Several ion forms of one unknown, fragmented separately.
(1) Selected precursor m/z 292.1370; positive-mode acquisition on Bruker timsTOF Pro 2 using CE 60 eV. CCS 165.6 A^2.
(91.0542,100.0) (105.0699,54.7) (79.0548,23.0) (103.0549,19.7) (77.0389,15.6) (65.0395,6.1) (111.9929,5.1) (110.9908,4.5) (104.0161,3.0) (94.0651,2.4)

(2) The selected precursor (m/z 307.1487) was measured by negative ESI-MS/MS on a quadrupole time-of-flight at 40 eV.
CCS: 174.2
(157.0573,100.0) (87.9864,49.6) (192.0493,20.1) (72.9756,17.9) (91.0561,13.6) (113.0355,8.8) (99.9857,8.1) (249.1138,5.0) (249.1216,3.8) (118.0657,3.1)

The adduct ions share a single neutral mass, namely 308.1563 from 292.1370 as [M+H-NH3]+, 308.1560 from 307.1487 as [M-H]-.
Q: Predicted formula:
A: C16H24N2O2S
Q: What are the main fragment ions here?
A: from the [M+H-NH3]+ precursor, 105.0699 C8H9+; 103.0549 C8H7+; 91.0542 C7H7+; 79.0548 C6H7+; 77.0389 C6H5+
Q: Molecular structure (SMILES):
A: CC(C)(C)C(Cc1ccccc1)NC(=O)CSCC(N)=O
Q: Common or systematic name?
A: 2-[(carbamoylmethyl)sulfanyl]-N-(3,3-dimethyl-1-phenylbutan-2-yl)acetamide
